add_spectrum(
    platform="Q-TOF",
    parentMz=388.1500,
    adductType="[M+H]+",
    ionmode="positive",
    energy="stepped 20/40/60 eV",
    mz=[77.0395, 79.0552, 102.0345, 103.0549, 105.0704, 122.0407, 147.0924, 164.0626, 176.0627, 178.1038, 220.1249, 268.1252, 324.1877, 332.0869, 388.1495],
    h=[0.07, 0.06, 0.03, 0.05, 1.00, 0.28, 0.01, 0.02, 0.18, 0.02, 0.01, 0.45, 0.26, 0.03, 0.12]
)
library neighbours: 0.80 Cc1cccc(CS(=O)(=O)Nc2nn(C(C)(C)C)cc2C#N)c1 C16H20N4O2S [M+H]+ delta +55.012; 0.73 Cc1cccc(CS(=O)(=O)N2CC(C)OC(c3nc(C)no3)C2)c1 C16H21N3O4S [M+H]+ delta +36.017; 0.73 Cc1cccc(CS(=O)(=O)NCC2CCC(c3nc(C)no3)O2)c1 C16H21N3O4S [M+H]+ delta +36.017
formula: C20H22FN3O2S
fragments: 332.0869 C16H15FN3O2S+; 176.0627 C9H7FN3+; 105.0704 C8H9+
smiles: c1cccc(-c2nnc(S(=O)(=O)Cc3ccccc3C)n2CC(C)C)c1F
